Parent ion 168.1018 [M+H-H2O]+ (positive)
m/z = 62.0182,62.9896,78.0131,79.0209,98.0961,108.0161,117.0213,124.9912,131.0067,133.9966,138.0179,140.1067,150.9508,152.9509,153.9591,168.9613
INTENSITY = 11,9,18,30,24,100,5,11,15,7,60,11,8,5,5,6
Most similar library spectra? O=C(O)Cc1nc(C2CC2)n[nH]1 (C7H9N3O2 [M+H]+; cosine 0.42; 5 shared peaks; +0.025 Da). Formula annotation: C9H15NO3. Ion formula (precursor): C9H14NO2+. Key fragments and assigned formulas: 140.1067 C8H14NO+; 98.0961 C6H12N+. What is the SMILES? CC(=O)NC(C(=O)O)C1CCCC1. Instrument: Orbitrap ID-X. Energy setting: 20% (normalized).
